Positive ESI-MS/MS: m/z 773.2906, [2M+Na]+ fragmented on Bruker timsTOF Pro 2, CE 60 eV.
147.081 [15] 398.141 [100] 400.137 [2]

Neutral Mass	375.1504
Formula	C20H25NO4S
Fragments	147.081 C10H11O+
Smiles	CCOc1ccccc1CN(C)S(=O)(=O)CCc1ccc2c(c1)CCO2
